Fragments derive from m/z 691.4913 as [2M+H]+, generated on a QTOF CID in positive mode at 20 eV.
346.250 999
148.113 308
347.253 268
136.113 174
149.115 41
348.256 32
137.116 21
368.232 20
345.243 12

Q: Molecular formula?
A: C20H31N3O2
Q: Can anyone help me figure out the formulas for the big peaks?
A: 346.250 C20H32N3O2+, 148.113 C10H14N+, 136.113 C9H14N+
Q: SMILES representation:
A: CCCNc1ccc(CNC(=O)N2CCOC3(CCCCC3)C2)cc1
Q: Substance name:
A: N-{[4-(propylamino)phenyl]methyl}-1-oxa-4-azaspiro[5.5]undecane-4-carboxamide
